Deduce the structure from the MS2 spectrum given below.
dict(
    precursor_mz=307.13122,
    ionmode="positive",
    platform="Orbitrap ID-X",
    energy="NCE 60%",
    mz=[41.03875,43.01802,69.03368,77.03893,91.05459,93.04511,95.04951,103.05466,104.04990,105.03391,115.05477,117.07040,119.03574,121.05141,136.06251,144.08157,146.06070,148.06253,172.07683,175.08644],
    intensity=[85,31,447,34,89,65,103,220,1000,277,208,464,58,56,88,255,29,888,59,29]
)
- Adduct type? [M+H]+
- What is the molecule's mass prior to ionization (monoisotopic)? 306.1229
- Give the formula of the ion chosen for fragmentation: C16H15N6O+
- State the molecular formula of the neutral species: C16H14N6O
- Candidate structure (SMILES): c1ccc(-c2nc(CCNc3ncnc4[nH]ncc34)co2)cc1
